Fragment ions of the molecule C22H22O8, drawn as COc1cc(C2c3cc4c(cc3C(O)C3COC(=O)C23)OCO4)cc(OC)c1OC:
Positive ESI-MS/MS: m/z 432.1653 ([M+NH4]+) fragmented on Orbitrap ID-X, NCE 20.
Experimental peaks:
119.085  22
169.086  62 "C9H13O3+"
185.059  94 "C12H9O2+"
203.070  33 "C12H11O3+"
219.065  51 "C12H11O4+"
229.049  256 "C13H9O4+"
247.060  1000 "C13H11O5+"
313.107  96 "C18H17O5+"
397.129  261 "C22H21O7+"
